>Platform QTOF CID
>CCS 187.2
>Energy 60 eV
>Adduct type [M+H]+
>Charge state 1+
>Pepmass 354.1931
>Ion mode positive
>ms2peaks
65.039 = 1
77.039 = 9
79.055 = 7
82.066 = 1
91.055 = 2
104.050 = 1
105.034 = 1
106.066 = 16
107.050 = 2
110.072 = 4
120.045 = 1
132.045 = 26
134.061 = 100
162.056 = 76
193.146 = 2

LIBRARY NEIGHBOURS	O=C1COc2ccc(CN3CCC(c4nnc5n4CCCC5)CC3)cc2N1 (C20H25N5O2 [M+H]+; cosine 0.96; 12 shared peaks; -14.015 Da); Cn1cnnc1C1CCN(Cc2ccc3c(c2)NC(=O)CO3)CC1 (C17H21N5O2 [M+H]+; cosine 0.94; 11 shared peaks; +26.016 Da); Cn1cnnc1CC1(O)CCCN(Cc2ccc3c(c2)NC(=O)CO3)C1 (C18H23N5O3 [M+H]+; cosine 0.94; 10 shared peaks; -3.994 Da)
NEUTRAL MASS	353.1852
FORMULA	C19H23N5O2
DIAGNOSTIC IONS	107.050 = hydroxybenzyl; 77.039 = phenyl
GROUPS	lactam, tertiary amine, benzene ring, piperidine
SMILES	O=C1COc2ccc(CN3CCC(c4nnc5n4CCC5)CC3)cc2N1
